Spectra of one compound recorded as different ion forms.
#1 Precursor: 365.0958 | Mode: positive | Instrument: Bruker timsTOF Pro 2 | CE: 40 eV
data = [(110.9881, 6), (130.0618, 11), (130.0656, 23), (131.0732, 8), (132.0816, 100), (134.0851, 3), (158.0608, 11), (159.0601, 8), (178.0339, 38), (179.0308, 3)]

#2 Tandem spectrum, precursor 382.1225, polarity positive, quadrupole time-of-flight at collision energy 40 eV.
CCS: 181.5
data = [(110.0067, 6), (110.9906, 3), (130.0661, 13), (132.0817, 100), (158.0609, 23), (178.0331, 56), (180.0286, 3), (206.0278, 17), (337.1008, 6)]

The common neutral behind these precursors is 381.1151 from 365.0958 as [M+H-NH3]+; 381.1152 from 382.1225 as [M+H]+.
Question: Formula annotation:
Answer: C20H19N3O3S
Question: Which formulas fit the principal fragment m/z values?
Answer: from the [M+H]+ precursor, 206.0278 C10H8NO2S+, 178.0331 C9H8NOS+, 158.0609 C10H8NO+, 132.0817 C9H10N+, 130.0661 C9H8N+
Question: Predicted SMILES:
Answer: Cc1oc(-c2cccs2)nc1CC(=O)N1Cc2ccccc2CC1C(N)=O
